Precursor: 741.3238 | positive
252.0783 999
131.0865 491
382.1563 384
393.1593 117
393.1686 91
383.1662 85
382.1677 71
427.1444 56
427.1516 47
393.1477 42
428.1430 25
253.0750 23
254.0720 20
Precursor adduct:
[2M+Na]+
Which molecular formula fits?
C19H25N3O2S
What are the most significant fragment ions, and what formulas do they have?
131.0865 C10H11+
Functional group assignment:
sulfonamide; benzene ring; pyrazole
Resolved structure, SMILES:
Cc1ccc2c(c1)CCC2NS(=O)(=O)c1cnn(C2CCCCC2)c1
Instrument:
Bruker timsTOF Pro 2
Which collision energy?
60 eV
CCS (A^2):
283.0
